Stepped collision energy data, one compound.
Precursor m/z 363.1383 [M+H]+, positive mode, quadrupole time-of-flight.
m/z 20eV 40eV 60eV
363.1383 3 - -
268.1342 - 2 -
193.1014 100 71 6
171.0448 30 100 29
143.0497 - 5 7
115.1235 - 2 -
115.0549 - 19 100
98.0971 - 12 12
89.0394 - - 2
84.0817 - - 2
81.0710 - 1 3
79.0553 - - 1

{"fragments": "171.0448 C11H7O2+; 115.0549 C9H7+; 98.0971 C6H12N+", "formula": "C18H22N2O4S", "smiles": "CS(=O)(=O)NCC1CCCCN1C(=O)c1cc2ccccc2cc1O"}
